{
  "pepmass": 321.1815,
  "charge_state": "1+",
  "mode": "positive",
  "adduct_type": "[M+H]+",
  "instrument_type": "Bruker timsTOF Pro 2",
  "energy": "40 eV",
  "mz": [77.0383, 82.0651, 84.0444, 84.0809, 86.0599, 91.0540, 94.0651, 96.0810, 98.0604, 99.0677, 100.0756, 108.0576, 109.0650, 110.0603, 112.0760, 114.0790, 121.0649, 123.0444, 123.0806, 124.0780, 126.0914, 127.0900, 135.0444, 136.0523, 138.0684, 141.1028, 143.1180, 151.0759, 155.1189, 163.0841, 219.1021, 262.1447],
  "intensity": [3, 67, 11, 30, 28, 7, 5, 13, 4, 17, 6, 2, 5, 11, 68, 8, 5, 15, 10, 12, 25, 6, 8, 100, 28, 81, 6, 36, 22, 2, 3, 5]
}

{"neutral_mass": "320.1736", "formula": "C17H24N2O4", "fragments": "151.0759 C9H11O2+; 141.1028 C7H13N2O+; 136.0523 C8H8O2+; 112.0760 C6H10NO+; 82.0651 C5H8N+", "smiles": "CNC(=O)C1CCN(C(=O)COc2ccc(C)cc2OC)CC1"}
